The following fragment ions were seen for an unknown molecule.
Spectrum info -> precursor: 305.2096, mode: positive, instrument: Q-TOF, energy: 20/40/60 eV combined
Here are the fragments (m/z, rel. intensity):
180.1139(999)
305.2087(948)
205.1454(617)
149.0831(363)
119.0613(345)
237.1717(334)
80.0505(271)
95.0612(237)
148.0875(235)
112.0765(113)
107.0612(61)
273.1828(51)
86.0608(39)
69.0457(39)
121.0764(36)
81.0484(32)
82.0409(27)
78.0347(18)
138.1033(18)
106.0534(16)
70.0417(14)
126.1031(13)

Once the [M+H]+ adduct is accounted for, M = 305.2096 - 1.0073 = 304.2023 Da.
13 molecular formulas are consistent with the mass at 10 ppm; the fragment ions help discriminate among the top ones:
C15H24N6O +3.8 ppm, 99%
C19H28O3 -5.0 ppm, 35%
C14H28N2O5 +8.2 ppm, 33%
The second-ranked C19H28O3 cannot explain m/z 205.1454, whereas C15H24N6O assigns it as C11H17N4+.
Final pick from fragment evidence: C15H24N6O, at +3.8 ppm, RDBE 7.
Reading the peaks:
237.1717 C12H21N4O+, loss of C3H4N2
205.1454 C11H17N4+, loss of C4H8N2O
180.1139 C9H14N3O+, loss of C6H11N3
149.0831 C7H9N4+, loss of C8H16N2O
119.0613 C7H7N2+, loss of C8H18N4O
Bond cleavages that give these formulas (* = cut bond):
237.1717 *C1CC(OC)CN1Cc1ncnn1CC(C)C
205.1454 *C1CC(*)N(Cc2ncnn2CC(C)C)C1
180.1139 *CN1CC(OC)CC1c1ncc[nH]1
149.0831 *N(*)Cc1ncnn1CC(C)C
Everything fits 5-{[(4R)-2-(1H-imidazol-2-yl)-4-methoxypyrrolidin-1-yl]methyl}-1-(2-methylpropyl)-1H-1,2,4-triazole, C15H24N6O, SMILES COC1CC(c2ncc[nH]2)N(Cc2ncnn2CC(C)C)C1.
